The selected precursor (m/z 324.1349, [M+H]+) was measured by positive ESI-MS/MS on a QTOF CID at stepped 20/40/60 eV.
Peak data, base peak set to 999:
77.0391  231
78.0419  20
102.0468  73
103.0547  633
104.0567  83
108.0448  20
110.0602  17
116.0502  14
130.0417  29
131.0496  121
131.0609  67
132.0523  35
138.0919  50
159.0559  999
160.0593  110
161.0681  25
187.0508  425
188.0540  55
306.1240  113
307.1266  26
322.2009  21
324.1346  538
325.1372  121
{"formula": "C18H17N3O3", "fragments": "306.1240 C18H16N3O2+; 187.0508 C10H7N2O2+; 159.0559 C9H7N2O+; 103.0547 C8H7+; 77.0391 C6H5+", "neutral_losses": "H2O (water) to 306.1240", "diagnostic_ions": "77.0391 = phenyl", "groups": "amide; benzene ring", "name": "N-(4-ethoxyphenyl)-2-(4-oxo-3,4-dihydrophthalazin-1-yl)acetamide", "smiles": "CCOc1ccc(NC(=O)Cc2n[nH]c(=O)c3ccccc23)cc1"}
